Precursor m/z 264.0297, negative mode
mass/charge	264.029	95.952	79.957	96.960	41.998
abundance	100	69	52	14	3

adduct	[M-H]-
formula	C7H11N3O6S
precursor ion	C7H10N3O6S-
fragments	96.960 HO4S-, 95.952 O4S-, 79.957 O3S-
diagnostic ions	96.960 = hydrogen sulfate, 79.957 = SO3 radical anion, 41.998 = cyanate
smiles	NC(=O)C1CCC2CN1C(=O)N2OS(=O)(=O)O
name	Avibactam
instrument	Orbitrap ID-X
collision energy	NCE 20/45/60 merged
